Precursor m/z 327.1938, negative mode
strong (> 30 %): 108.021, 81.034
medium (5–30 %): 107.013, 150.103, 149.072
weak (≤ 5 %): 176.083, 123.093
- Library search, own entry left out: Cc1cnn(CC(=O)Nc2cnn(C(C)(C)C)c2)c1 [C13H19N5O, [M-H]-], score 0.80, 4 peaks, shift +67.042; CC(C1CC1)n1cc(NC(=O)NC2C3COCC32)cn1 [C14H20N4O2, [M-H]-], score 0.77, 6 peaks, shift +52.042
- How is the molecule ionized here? [M-H]-
- Molecule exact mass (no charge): 328.2012
- Which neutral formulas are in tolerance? C17H24N6O (-0.3 ppm), C13H29FN2O6 (+0.3 ppm), C16H29ClN4O (-5.8 ppm), C19H30F2S (-7.8 ppm); 26 CHNOPSFCl formulas within 10 ppm
- Suggest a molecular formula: C17H24N6O
- Looking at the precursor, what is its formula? C17H23N6O-
- Determine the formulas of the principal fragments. 150.103 C8H12N3-, 149.072 C8H9N2O-, 108.021 C4H2N3O-, 107.013 C4HN3O-
- Identify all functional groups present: urea; pyrazole
- Structure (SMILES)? CC(C1CC1)n1cc(NC(=O)Nc2cnn(C3CCCC3)c2)cn1
- Which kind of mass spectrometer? Bruker timsTOF Pro 2
- CE: 40 eV
- CCS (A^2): 195.8
